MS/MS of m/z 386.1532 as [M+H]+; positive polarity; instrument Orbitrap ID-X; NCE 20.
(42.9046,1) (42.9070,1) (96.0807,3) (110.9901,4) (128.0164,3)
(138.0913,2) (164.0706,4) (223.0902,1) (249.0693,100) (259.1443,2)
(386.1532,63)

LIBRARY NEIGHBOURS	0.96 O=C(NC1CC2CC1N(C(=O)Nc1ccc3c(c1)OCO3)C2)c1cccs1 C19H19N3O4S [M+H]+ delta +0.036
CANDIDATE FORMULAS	C20H23N3O3S (-0.2 ppm), C15H26F2NO6P (-1.7 ppm), C12H22ClF6N5 (-2.3 ppm), C15H26F3N3OS2 (-2.6 ppm), C18H28NO4PS (-4.5 ppm); 54 CHNOPSFCl formulas within 5 ppm
FORMULA	C20H23N3O3S
FRAGMENTS	249.0693 C12H13N2O2S+; 164.0706 C9H10NO2+; 110.9901 C5H3OS+
SMILES	COc1ccc(C)cc1NC(=O)N1CC2CC(NC(=O)c3cccs3)C1C2
